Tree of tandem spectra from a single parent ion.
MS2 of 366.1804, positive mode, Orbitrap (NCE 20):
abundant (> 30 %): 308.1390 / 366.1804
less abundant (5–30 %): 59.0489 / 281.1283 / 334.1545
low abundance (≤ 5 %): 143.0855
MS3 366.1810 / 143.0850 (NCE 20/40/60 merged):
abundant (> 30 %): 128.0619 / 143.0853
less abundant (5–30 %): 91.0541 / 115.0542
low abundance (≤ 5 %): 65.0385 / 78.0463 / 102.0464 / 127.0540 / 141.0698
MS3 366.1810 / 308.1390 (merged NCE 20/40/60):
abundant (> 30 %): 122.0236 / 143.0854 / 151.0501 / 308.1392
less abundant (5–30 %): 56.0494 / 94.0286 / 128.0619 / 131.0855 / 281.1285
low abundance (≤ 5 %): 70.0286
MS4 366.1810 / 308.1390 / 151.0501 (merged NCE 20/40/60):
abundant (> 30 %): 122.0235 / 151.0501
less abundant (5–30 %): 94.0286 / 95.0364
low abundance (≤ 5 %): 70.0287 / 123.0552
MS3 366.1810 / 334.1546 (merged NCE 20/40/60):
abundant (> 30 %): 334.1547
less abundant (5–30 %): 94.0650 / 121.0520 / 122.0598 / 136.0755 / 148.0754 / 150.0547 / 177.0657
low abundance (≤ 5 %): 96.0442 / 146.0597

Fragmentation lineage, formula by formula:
C21H24N3O3+, minus C10H13N3O3 gives C11H11+
C21H24N3O3+, minus C3H6O gives C18H18N3O2+, minus C11H11N gives C7H7N2O2+
C21H24N3O3+, minus CH4O gives C20H20N3O2+
Question: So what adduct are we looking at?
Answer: [M+H]+
Question: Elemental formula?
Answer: C21H23N3O3
Question: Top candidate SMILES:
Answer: C1CN(C(=O)c2ccnc(OCCOC)c2)CCC1(C#N)c1ccccc1
